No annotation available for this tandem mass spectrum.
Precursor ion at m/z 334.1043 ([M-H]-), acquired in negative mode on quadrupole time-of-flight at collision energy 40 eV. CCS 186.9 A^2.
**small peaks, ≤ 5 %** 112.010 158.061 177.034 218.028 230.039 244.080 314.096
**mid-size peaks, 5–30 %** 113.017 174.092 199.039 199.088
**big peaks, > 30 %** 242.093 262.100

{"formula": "C16H18FN3O2S", "smiles": "Cc1cnc(NC(=O)c2ccc(NC(=O)CC(C)C)c(F)c2)s1"}
